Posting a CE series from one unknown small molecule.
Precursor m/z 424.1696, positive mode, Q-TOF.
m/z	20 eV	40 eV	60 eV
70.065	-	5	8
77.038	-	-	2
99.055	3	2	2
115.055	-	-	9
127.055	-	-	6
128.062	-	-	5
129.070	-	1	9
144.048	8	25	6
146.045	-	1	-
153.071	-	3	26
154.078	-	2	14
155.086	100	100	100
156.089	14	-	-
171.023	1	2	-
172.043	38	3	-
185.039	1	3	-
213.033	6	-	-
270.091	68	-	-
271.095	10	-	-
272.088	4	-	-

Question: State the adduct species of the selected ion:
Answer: [M+H]+
Question: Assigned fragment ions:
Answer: 172.043 C7H10NO2S+, 155.086 C12H11+, 154.078 C12H10+, 153.071 C12H9+, 144.048 C6H10NOS+
Question: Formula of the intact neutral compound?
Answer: C23H25N3O3S
Question: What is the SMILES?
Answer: Cc1cc(NC(=O)CSCC(=O)N(C2CC2)C(C)c2cccc3ccccc23)no1
